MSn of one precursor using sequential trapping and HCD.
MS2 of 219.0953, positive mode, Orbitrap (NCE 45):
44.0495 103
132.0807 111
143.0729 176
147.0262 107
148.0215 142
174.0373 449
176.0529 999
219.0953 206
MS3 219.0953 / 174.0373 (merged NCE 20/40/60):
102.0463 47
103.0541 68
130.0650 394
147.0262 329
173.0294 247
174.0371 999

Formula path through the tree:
C12H15N2S+, minus C2H7N gives C10H8NS+
- Adduct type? [M+H]+
- Which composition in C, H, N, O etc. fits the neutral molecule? C12H14N2S
- Proposed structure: c1ccc(N2CCNCC2)c2ccsc12
- What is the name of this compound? 1-(Benzo[b]thiophen-4-yl)piperazine
